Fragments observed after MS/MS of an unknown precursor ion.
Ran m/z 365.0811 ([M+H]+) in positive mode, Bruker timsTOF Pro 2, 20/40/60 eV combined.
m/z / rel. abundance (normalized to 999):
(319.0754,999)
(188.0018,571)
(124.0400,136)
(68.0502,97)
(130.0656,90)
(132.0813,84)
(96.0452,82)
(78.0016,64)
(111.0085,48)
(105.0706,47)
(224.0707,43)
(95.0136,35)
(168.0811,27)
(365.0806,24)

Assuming [M+H]+, what neutral mass results? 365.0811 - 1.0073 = 364.0738 Da.
Mass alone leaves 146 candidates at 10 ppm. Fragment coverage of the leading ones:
C17H12N6O2S -1.2 ppm, 100%
C11H11F3N6O5 -1.3 ppm, 100%
C14H10F2N6O4 +1.8 ppm, 100%
C16H16N2O6S +2.5 ppm, 100%
The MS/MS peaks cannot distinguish C16H16N2O6S from C17H12N6O2S. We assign C16H16N2O6S (+2.5 ppm error, RDBE 10).
Main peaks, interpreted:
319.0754 C15H15N2O4S+, loss of formic acid (or H2O + CO) (CH2O2)
188.0018 C6H6NO4S+, loss of C10H11NO2
132.0813 C9H10N+, loss of C7H7NO6S
130.0656 C9H8N+, loss of C7H9NO6S
124.0400 C6H6NO2+, loss of C10H11NO4S
111.0085 C5H3O3+, loss of C11H14N2O3S
105.0706 C8H9+, loss of C8H8N2O6S
96.0452 C5H6NO+, loss of C11H11NO5S
78.0016 CH4NOS+, loss of C15H13NO5
Putative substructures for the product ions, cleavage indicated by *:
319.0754 *C1Cc2ccccc2CN1C(=O)c1ccc(S(=O)(=O)NC)o1
188.0018 *C(=O)c1ccc(S(=O)(=O)NC)o1
132.0813 *C1Cc2ccccc2CN1*
130.0656 *C1Cc2ccccc2CN1*
Which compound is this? 2-[5-(methylsulfamoyl)furan-2-carbonyl]-1,2,3,4-tetrahydroisoquinoline-3-carboxylic acid, C16H16N2O6S, SMILES c1cccc2c1CC(C(=O)O)N(C(=O)c1ccc(S(=O)(=O)NC)o1)C2.
